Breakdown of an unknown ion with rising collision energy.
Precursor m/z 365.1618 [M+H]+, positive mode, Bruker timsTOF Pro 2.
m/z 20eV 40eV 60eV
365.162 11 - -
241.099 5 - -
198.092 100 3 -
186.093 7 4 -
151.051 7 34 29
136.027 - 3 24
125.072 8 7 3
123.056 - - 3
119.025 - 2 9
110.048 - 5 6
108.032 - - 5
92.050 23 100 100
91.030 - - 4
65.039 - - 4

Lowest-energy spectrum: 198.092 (C13H12NO+) on top. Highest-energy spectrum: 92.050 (C6H6N+) on top.
{"fragments": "198.092 C13H12NO+, 151.051 C7H7N2O2+, 136.027 C6H4N2O2+, 92.050 C6H6N+", "formula": "C20H20N4O3", "smiles": "COc1ccc(NC(=O)NCc2ccc(OCc3cccnc3)cc2)cn1", "name": "3-(6-methoxypyridin-3-yl)-1-({4-[(pyridin-3-yl)methoxy]phenyl}methyl)urea"}
